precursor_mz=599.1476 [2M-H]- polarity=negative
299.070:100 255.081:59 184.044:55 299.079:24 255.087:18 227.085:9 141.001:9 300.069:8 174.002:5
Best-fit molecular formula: C12H16N2O5S. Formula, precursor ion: C24H31N4O10S2-. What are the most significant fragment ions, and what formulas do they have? 299.070 C12H15N2O5S-; 255.081 C11H15N2O3S-; 227.085 C10H15N2O2S-; 184.044 C8H10NO2S-; 141.001 C6H5O2S-. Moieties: carboxylic acid; amide; sulfonamide; benzene ring. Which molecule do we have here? 2-{[4-(dimethylsulfamoyl)phenyl]formamido}propanoic acid. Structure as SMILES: CC(NC(=O)c1ccc(S(=O)(=O)N(C)C)cc1)C(=O)O. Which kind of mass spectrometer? Bruker timsTOF Pro 2. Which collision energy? 40 eV. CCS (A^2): 227.9.
